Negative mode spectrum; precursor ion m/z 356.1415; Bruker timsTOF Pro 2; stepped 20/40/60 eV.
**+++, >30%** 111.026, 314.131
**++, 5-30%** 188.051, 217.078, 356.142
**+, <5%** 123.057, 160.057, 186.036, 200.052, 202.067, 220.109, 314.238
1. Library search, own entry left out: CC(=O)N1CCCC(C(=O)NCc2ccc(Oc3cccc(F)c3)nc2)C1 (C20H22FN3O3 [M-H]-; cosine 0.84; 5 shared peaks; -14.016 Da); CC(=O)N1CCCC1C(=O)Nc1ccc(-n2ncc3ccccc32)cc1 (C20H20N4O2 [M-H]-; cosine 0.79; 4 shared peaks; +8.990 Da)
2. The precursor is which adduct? [M-H]-
3. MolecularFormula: C19H20FN3O3
4. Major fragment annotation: 314.131 C17H17FN3O2-; 188.051 C11H7FNO-; 111.026 C6H4FO-
5. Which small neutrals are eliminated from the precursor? C2H2O (ketene) to 314.131
6. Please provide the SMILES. CC(=O)N1CCCC1C(=O)NCc1ccnc(Oc2ccc(F)cc2)c1
